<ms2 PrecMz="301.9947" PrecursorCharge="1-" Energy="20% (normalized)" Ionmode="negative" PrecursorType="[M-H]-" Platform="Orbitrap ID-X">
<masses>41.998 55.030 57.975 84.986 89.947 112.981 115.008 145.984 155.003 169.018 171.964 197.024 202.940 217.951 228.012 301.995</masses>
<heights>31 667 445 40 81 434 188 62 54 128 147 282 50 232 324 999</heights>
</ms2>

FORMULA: C7H9N7OS3
GROUPS: amide, thioether
SMILES: n1nc(NC(=O)CSc2nnnn2C)sc1SC
